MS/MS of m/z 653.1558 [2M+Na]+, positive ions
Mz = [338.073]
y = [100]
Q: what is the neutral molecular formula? C13H12F3N3O3
Instrument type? Bruker timsTOF Pro 2
Which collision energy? 40 eV
CCS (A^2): 228.6
